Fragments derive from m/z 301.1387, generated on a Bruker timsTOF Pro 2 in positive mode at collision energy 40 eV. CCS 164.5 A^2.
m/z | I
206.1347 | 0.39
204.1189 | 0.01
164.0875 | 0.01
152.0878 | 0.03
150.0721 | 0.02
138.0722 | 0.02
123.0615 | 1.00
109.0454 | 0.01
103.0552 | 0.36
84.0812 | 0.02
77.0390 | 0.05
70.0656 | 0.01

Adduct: [M+H]+
Formula: C14H21FN2O2S
Precursor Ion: C14H22FN2O2S+
Smiles: CS(=O)(=O)NC1CCN(CCc2ccccc2F)CC1
